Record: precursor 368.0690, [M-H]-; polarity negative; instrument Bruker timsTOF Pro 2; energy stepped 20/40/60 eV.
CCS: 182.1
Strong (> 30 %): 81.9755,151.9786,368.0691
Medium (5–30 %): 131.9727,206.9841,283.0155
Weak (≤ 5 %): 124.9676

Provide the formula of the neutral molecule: C16H14F3N3O2S. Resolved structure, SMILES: O=C(NCc1nc(C(F)(F)F)cs1)c1ccccc1N1CCCC1=O.
